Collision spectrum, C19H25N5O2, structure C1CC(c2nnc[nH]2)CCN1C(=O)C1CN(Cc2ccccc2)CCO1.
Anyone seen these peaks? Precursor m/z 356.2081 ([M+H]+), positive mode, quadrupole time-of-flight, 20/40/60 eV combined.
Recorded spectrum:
# m/z	Abund	label
91.0548	0.738	C7H7+
136.0876	0.031	C7H10N3+
151.0986	0.028	C7H11N4+
153.1142	0.066	C7H13N4+
176.1077	0.094	C11H14NO+
179.0934	0.031	C8H11N4O+
207.1246	0.021	C10H15N4O+
243.1611	0.027
356.2091	1.000	C19H26N5O2+
